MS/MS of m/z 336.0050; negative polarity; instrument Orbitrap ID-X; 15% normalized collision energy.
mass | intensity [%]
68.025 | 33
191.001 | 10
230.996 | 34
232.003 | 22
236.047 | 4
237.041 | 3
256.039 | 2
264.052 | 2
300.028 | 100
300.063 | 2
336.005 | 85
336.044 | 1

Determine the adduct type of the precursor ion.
[M-H]-
What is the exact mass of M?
337.0133
Which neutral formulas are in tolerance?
C10H5FN7O4P (-0.6 ppm), C9H15ClF2NO4PS (+2.0 ppm), C13H9Cl2N5O2 (-3.1 ppm), C14H12ClN3OS2 (+3.7 ppm); 51 CHNOPSFCl formulas within 5 ppm
Formula:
C13H9Cl2N5O2
Composition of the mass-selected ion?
C13H8Cl2N5O2-
Losses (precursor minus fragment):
ClH (hydrogen chloride) to 300.028
What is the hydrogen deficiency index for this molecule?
11
What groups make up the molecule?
amide, benzene ring, aryl chloride
Structure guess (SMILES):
Cc1onc(-c2c(Cl)cccc2Cl)c1C(=O)Nn1cnnc1
